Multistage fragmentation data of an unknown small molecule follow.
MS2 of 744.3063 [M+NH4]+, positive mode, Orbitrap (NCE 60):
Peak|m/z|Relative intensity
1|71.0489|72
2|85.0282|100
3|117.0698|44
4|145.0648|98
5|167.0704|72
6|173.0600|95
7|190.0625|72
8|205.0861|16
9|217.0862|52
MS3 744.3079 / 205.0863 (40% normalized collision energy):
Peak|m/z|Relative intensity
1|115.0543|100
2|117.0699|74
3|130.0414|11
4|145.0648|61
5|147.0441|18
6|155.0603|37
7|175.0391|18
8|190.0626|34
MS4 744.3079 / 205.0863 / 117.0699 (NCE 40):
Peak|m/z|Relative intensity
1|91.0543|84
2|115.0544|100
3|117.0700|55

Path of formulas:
C34H50NO17+, minus C22H37NO14 gives C12H13O3+
- Write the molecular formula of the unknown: C34H46O17
- SMILES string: COc1cc(C2OCC3C(c4cc(OC)c(OC5OC(CO)C(O)C(O)C5OC5OC(C)C(O)C(O)C5O)c(OC)c4)OCC23)cc(OC)c1O
